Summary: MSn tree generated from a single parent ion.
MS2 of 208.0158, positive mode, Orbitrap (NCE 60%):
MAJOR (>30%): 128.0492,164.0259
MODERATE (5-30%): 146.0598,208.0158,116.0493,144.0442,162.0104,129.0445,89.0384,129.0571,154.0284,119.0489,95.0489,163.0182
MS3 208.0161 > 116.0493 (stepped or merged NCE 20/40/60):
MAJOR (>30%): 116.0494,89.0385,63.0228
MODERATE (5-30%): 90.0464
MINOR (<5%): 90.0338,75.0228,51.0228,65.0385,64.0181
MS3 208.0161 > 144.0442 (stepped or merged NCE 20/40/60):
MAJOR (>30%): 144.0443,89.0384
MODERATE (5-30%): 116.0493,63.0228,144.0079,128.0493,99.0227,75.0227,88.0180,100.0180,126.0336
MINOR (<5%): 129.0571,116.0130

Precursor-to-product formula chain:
C10H7ClNO2+ -(CHClO)-> C9H6NO+
{"adduct": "[M+H]+", "formula": "C10H6ClNO2", "smiles": "c1(C(=O)O)ccc(Cl)c2ncccc12"}
